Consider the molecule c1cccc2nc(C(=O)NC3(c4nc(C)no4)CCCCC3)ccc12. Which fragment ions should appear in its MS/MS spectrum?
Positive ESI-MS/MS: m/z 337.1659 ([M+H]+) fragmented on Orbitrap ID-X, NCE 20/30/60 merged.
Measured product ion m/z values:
(79.054 3) = C6H7+;(81.069 31) = C6H9+;(109.064 3) = C7H9O+;(111.055 3) = C5H7N2O+;(119.049 6);(128.049 19) = C9H6N+;(146.060 100) = C9H8NO+;(155.060 3) = C10H7N2+;(156.044 4) = C10H6NO+;(162.066 3) = C8H8N3O+;(165.102 21) = C9H13N2O+;(173.071 63) = C10H9N2O+;(174.055 20);(225.139 7) = C15H17N2+;(235.123 4) = C16H15N2+;(253.133 44) = C16H17N2O+;(337.166 37) = C19H21N4O2+
